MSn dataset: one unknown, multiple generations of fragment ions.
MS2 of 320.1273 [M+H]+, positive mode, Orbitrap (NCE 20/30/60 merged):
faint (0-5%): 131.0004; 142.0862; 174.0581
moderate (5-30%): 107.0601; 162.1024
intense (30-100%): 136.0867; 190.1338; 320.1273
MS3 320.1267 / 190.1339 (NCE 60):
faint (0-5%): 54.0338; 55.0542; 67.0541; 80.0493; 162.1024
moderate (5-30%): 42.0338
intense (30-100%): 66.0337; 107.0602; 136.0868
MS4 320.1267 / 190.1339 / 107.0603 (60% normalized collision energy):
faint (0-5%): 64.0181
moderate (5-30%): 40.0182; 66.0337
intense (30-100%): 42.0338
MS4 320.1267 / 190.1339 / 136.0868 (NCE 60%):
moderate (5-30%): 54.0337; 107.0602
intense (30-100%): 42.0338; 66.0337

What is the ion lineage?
C15H19ClN5O+, minus C4H3ClN2O gives C11H16N3+, minus C5H9N gives C6H7N2+
C15H19ClN5O+, minus C4H3ClN2O gives C11H16N3+, minus C4H6 gives C7H10N3+
Provide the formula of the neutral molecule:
C15H18ClN5O
Canonical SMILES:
Cc1cc(N2CCC(Oc3ncc(Cl)cn3)CC2)nc(C)n1
